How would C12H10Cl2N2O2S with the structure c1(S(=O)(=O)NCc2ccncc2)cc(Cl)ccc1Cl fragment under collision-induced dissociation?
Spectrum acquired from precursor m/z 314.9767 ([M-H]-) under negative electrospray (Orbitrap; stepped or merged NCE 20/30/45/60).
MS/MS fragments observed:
mass <- c(63.9619, 64.9697, 111.9957, 144.9610, 169.0071, 175.9576, 208.9229, 251.0144, 314.9768)
RelativeIntensity <- c(105, 437, 98, 119, 24, 63, 63, 21, 999)
annotation <- c("O2S-", "HO2S-", NA, "C6H3Cl2-", "C6H5N2O2S-", NA, "C6H3Cl2O2S-", NA, "C12H9Cl2N2O2S-")
